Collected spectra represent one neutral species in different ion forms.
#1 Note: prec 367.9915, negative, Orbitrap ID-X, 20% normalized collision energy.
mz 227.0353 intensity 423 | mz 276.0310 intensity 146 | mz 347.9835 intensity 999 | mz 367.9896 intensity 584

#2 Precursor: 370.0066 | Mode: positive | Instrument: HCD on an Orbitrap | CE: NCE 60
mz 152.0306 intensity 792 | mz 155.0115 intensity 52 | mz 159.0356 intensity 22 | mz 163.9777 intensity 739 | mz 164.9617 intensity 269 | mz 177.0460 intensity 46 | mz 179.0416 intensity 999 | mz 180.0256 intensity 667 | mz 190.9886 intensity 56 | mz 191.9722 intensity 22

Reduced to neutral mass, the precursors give 368.9988 from 367.9915 as [M-H]-, 368.9993 from 370.0066 as [M+H]+.
Candidate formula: C14H7Cl2F2N5O
Formula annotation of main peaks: from the [M+H]+ precursor, 164.9617 C4H3Cl2N2O+
Best-matching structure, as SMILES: O=c1c(Cl)c(Cl)cnn1-c1cc(Nc2c(F)cccc2F)ncn1
